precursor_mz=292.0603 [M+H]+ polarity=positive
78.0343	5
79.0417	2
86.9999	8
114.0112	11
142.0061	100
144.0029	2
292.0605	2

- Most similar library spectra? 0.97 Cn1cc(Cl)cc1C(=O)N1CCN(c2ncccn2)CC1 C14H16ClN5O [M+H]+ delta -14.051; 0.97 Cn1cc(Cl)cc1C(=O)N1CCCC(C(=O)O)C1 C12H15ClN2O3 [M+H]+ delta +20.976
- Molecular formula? C12H10ClN5O2
- Connectivity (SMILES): Cn1cc(Cl)cc1C(=O)Nc1nnc(-c2ccco2)[nH]1
- Instrument: Bruker timsTOF Pro 2
- CE: stepped 20/40/60 eV
- CCS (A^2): 164.2
